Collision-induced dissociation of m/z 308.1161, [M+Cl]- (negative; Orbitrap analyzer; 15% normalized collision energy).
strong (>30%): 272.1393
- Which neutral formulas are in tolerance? C10H20ClN7 (-0.6 ppm), C10H19F4N3O (+1.0 ppm), C8H16FN9O (+1.9 ppm), C15H19N3O2 (-3.8 ppm), C7H21ClFN7O (-4.8 ppm); 6 CHNOPSFCl formulas within 5 ppm
- Which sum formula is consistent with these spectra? C15H19N3O2
- Suggested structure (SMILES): CC(Nc1cc(=O)n(C(C)C)c(=O)[nH]1)c1ccccc1
- Can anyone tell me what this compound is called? Mavacamten
